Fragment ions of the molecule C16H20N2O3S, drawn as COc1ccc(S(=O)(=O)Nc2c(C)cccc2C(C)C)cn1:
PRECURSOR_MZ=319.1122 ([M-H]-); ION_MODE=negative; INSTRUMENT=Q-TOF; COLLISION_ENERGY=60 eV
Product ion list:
Intense at m/z 76.020 [C5H2N-],93.023 [C5H3NO-],108.046 [C6H6NO-].
Moderate at m/z 94.031 [C5H4NO-],109.017,209.071.
Faint at m/z 156.984 [C5H3NO3S-],172.007 [C6H6NO3S-].
CCS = 173.0
